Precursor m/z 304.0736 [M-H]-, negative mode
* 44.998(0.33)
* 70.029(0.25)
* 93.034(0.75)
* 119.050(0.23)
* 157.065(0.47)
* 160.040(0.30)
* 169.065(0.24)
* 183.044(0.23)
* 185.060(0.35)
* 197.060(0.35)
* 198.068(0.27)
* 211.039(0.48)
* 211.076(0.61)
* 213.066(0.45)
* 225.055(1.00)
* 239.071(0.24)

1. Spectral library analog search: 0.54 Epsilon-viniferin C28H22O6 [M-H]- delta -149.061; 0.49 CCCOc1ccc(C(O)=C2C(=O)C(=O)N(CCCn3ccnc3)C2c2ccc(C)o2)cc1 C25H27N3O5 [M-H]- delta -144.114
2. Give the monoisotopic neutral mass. 305.0819
3. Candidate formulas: C11H17Cl2N5O (-0.5 ppm), C14H18ClF2NS (-2.6 ppm), C16H16ClNO3 (-3.3 ppm), C11H13F2N3O5 (-4.8 ppm); 27 CHNOPSFCl formulas within 5 ppm
4. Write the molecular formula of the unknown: C16H16ClNO3
5. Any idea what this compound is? fenoldopam
6. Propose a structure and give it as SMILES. Oc1ccc(C2CNCCc3c2cc(O)c(O)c3Cl)cc1
7. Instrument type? Orbitrap ID-X
8. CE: NCE 60%
